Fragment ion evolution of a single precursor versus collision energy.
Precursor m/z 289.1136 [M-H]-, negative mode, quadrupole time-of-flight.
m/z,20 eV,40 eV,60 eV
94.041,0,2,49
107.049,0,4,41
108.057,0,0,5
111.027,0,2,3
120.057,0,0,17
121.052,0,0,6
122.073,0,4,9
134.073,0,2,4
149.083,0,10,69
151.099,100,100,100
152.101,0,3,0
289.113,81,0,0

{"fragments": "151.099 C7H11N4-, 149.083 C7H9N4-, 120.057 C6H6N3-, 107.049 C7H7O-, 94.041 C4H4N3-", "formula": "C14H18N4OS", "smiles": "O=C(CCc1cccs1)N1CCC(c2nnc[nH]2)CC1"}
